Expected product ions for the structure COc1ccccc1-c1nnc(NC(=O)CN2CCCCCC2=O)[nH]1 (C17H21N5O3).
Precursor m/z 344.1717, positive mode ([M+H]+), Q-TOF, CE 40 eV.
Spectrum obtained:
# M/Z	Abundance
98.097	79
126.092	100
154.087	21
176.070	7
191.093	28
